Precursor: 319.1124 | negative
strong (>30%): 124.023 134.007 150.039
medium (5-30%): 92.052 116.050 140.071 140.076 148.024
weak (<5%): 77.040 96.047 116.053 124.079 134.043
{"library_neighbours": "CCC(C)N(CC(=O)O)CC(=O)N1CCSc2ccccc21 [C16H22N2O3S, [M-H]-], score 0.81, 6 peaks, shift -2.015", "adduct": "[M-H]-", "formula": "C16H20N2O3S", "fragments": "150.039 C8H8NS-, 148.024 C8H6NS-, 140.071 C7H10NO2-, 134.007 C7H4NS-, 124.023 C6H6NS-", "rdbe": "8", "groups": "carboxylic acid, amide, tertiary amine, thioether, benzene ring, piperidine", "smiles": "O=C(O)C1CCCN(CC(=O)N2CCSc3ccccc32)C1", "instrument": "Bruker timsTOF Pro 2", "collision_energy": "60 eV", "ccs": "173.9"}
